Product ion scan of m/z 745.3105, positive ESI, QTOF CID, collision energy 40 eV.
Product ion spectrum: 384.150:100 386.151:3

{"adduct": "[2M+Na]+", "formula": "C19H21F2N3O2", "rdbe": "10"}
